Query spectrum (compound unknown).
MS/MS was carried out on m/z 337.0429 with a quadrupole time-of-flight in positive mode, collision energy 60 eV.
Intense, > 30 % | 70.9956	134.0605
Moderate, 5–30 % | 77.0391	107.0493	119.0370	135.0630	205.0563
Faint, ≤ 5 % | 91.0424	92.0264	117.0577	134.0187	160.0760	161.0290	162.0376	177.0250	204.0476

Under [M+H]+, neutral M equals 337.0429 - 1.0073 = 336.0356 Da.
A 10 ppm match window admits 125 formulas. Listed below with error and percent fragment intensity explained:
C13H9F5N2OS +0.1 ppm, 100%
C13H12N4O3S2 +1.6 ppm, 100%
C10H13FN4O4S2 -1.8 ppm, 100%
C10H8ClF3N6O2 +2.0 ppm, 100%
C8H7F3N8O2S -2.5 ppm, 100%
Coverage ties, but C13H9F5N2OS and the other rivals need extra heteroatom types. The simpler C13H12N4O3S2 is right (+1.6 ppm; RDBE 10).
The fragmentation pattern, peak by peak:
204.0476 C11H10NOS+, loss of C2H3N3O2S
162.0376 C9H8NS+, loss of C4H5N3O3S
107.0493 C7H7O+, loss of C6H6N4O2S2
77.0391 C6H5+, loss of C7H8N4O3S2; phenyl
Bond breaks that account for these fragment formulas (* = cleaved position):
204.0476 *Cc1csc(-c2cccc(OC)c2)n1
162.0376 *c1cccc(-c2nc(*)cs2)c1
107.0493 *c1cccc(OC)c1
77.0391 *c1cccc(*)c1
The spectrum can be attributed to 3-{[2-(3-methoxyphenyl)-1,3-thiazol-4-yl]methanesulfonyl}-4H-1,2,4-triazole, C13H12N4O3S2, c1ccc(OC)cc1-c1nc(CS(=O)(=O)c2nnc[nH]2)cs1.
